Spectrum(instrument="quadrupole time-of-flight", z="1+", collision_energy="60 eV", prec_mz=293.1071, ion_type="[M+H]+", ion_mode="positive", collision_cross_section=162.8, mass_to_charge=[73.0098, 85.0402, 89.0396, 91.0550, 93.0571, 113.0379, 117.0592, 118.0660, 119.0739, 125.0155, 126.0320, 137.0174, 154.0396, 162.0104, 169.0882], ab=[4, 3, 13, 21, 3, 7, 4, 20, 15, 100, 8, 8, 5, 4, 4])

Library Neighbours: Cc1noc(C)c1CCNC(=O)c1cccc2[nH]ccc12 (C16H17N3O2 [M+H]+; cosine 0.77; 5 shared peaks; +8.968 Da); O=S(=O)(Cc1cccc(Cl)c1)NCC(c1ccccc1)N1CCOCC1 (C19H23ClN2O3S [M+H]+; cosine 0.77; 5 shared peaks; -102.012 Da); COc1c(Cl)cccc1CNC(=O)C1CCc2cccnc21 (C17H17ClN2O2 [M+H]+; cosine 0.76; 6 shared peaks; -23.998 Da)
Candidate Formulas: C12H18ClF5 (-6.5 ppm), C15H17ClN2O2 (+6.7 ppm), C13H13FN4O3 (+9.1 ppm); 40 CHNOPSFCl formulas within 10 ppm
Formula: C15H17ClN2O2
Fragments: 137.0174 C8H6Cl+; 125.0155 C7H6Cl+; 119.0739 C8H9N+; 118.0660 C8H8N+; 117.0592 C8H7N+; 113.0379 C9H5+; 91.0550 C7H7+; 89.0396 C7H5+
Smiles: O=C1NC(CC2CC2)C(=O)NC1Cc1ccccc1Cl
